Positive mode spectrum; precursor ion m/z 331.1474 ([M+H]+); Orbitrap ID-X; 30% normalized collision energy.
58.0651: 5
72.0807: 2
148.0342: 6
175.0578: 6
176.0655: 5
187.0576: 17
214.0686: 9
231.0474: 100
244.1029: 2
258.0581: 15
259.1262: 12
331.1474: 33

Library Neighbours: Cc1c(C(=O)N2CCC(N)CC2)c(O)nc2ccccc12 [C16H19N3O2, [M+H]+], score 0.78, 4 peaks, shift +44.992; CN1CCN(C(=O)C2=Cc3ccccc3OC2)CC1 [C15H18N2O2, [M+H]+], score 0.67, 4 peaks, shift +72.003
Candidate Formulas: C18H22N2O2S (-0.2 ppm), C10H18N8O5 (+0.3 ppm), C9H24FN6O2PS (-0.6 ppm), C14H25ClF2O4 (-2.5 ppm); 28 CHNOPSFCl formulas within 5 ppm
Formula: C18H22N2O2S
Groups: ester, tertiary amine, nitrile, benzene ring, thiophene
Smiles: CCOC(=O)C(C#N)(CCN(C)C)c1csc2ccc(C)cc12
Name: ethyl 2-cyano-4-(dimethylamino)-2-(5-methyl-1-benzothien-3-yl)butanoate
